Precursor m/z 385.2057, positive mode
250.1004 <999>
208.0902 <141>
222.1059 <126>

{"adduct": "[M+H]+", "formula": "C21H28N4OS", "smiles": "CCc1cccc(C)c1NC(=O)CSc1nccnc1N1CCCC(C)C1", "name": "N-(2-ethyl-6-methylphenyl)-2-((3-(3-methylpiperidin-1-yl)pyrazin-2-yl)thio)acetamide", "instrument": "Orbitrap ID-X", "collision_energy": "NCE 30"}
